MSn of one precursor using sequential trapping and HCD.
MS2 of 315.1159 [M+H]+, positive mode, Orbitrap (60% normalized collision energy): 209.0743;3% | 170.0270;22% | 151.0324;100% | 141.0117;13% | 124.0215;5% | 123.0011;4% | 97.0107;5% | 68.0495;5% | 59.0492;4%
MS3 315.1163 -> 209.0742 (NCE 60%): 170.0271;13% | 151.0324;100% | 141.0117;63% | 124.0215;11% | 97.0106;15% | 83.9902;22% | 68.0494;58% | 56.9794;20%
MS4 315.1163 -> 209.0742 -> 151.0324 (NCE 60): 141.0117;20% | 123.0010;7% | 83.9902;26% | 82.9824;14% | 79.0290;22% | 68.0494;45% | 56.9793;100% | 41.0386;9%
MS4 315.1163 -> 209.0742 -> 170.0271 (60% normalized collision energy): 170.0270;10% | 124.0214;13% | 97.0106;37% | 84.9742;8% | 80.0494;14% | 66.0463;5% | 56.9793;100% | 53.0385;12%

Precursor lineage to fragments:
C17H19N2O2S+ -(C7H6O)-> C10H13N2OS+ -(C3H6O)-> C7H7N2S+
What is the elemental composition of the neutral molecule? C17H18N2O2S
SMILES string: n1c(C(=O)N2Cc3ccccc3OCC2C)csc1C1CC1
